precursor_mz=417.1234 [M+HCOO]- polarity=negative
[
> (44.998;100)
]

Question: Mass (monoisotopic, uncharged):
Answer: 372.1256
Question: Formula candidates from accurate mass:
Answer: C15H24ClF3N2OS (+0.5 ppm), C18H20N4O3S (-1.1 ppm), C12H19F3N4O6 (-1.3 ppm); 55 CHNOPSFCl formulas within 5 ppm
Question: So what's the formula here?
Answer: C18H20N4O3S
Question: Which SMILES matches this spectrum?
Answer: CC1CN(S(=O)(=O)c2cccc(-c3cn4cccnc4n3)c2)CC(C)O1
Question: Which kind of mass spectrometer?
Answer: Orbitrap ID-X
Question: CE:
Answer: NCE 15/20/60 merged
